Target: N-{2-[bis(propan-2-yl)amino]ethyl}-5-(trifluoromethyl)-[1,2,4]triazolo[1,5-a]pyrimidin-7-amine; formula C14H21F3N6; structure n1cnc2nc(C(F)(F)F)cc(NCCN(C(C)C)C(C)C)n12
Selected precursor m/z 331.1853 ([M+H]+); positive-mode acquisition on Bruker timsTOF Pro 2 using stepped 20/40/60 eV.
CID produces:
{331.1858, 100%} C14H22F3N6+, {230.0656, 69%} C8H7F3N5+, {289.1391, 19%} C11H16F3N6+, {204.0503, 16%} C6H5F3N5+, {128.1444, 11%} C8H18N+, {203.0550, 9%}
